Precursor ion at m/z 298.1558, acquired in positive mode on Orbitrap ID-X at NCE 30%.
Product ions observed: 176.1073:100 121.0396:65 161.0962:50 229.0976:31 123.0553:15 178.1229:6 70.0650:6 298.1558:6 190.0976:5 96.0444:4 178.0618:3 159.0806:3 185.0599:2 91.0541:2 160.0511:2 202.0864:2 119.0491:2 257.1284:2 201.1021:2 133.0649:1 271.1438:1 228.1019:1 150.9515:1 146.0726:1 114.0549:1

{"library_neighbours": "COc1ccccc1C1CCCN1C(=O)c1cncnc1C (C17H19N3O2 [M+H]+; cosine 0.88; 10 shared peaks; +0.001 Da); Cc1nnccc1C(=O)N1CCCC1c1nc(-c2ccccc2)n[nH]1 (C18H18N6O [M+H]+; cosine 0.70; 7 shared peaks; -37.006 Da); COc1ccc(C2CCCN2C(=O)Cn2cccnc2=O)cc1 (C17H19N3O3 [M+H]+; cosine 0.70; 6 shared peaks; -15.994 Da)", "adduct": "[M+H]+", "neutral_mass": "297.1477", "formula": "C17H19N3O2", "fragments": "178.1229 C11H16NO+; 176.1073 C11H14NO+; 161.0962 C11H13O+; 123.0553 C6H7N2O+; 121.0396 C6H5N2O+", "smiles": "C1CCN(C(=O)c2cncnc2C)C1c1ccc(OC)cc1"}
